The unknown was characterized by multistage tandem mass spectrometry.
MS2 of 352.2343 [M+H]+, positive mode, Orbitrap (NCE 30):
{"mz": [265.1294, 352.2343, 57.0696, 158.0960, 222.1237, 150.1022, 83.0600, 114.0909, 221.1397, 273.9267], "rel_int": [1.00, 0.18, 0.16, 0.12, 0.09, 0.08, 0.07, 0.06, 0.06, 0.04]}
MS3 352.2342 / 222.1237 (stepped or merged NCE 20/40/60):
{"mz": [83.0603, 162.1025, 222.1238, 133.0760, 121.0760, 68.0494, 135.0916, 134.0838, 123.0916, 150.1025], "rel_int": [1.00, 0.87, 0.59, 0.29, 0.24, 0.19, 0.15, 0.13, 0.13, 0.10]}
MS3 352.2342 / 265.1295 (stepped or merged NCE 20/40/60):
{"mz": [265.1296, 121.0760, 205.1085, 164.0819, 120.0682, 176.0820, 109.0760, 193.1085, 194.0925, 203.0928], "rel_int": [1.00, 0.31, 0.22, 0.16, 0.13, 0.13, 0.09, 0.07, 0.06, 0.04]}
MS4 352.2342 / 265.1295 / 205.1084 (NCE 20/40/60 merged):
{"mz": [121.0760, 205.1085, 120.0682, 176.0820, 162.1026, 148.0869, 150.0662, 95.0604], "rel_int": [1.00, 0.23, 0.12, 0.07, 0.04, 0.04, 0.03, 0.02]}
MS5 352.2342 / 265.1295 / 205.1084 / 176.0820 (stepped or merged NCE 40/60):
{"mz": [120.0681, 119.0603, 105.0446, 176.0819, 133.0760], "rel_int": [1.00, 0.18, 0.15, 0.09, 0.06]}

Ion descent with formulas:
C17H30N5O3+, minus C6H14N2O gives C11H16N3O2+
C17H30N5O3+, minus C5H13N gives C12H17N4O3+, minus C2H4O2 gives C10H13N4O+, minus CH3N gives C9H10N3O+
Formula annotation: C17H29N5O3. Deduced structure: CN(CC(C)C)C(=O)N1CC(NC(=O)COC)C(c2nccn2C)C1.
